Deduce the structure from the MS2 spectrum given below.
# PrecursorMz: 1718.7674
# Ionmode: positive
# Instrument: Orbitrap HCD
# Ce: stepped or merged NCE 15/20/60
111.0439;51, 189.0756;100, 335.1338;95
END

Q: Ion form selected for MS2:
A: [M+NH4]+
Q: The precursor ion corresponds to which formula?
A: C77H124NO41+
Q: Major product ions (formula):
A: 189.0756 C8H13O5+, 111.0439 C6H7O2+
Q: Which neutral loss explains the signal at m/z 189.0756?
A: C69H111NO36
Q: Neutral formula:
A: C77H120O41
Q: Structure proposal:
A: CC(=O)OC1C(C)OC(OC(=O)C23CCC(C)(C)CC2C2=CCC4C5(C)CCC(OC6OC(C(=O)O)C(O)C(OC7OCC(O)C(O)C7O)C6OC6OC(CO)C(O)C(O)C6O)C(C)(C=O)C5CCC4(C)C2(C)CC3)C(OC2OC(C)C(OC3OCC(O)C(OC4OCC(O)C(O)C4O)C3O)C(OC3OC(CO)C(O)C(O)C3O)C2O)C1O
